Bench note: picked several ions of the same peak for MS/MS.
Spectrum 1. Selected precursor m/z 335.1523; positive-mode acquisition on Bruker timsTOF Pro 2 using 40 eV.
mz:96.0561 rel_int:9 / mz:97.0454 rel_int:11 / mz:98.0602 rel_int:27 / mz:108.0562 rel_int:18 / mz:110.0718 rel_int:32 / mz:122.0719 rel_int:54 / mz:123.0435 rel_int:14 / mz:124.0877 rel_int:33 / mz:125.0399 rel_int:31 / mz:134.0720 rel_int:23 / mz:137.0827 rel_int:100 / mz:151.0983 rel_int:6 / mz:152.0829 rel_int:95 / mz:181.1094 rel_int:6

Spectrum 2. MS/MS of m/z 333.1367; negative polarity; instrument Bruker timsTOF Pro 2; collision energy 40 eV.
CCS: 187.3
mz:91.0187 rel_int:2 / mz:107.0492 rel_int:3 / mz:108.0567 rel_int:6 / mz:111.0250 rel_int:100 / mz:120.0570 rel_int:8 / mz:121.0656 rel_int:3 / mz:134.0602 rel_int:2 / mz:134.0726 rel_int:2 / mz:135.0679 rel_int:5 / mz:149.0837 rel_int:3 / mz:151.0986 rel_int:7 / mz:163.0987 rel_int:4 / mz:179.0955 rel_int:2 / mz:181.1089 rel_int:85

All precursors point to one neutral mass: 334.1450 from 335.1523 as [M+H]+, 334.1440 from 333.1367 as [M-H]-.
Question: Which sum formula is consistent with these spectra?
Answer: C16H19FN4O3
Question: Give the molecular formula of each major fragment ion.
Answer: from the [M-H]- precursor, 181.1089 C8H13N4O-; 151.0986 C7H11N4-; 120.0570 C6H6N3-; 111.0250 C6H4FO-; 108.0567 C5H6N3-
Question: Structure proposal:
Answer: CN(CC1OCCC1c1ncn[nH]1)C(=O)COc1ccccc1F
